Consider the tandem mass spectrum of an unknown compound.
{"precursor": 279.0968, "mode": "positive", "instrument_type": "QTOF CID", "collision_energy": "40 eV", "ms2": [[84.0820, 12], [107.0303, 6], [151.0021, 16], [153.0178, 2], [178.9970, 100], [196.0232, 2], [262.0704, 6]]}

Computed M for [M+H]+: 279.0968 - 1.0073 = 278.0895
10 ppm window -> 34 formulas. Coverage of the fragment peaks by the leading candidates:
C14H15FN2OS +2.2 ppm, 99%
C11H13F3N2O3 +6.1 ppm, 100%
C7H12F2N8S +7.7 ppm, 100%
Fragment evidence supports C14H15FN2OS and C11H13F3N2O3 equally; accepted formula C14H15FN2OS at +2.2 ppm with RDBE 8.
Product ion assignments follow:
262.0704 C14H13FNOS+, loss of ammonia (H3N)
178.9970 C9H4FOS+, loss of C5H12N2
151.0021 C8H4FS+, loss of C6H12N2O
84.0820 C5H10N+, loss of C9H6FNOS
What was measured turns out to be c12cc(F)ccc1sc(C(=O)N1CCCC1CN)c2, i.e. C14H15FN2OS.
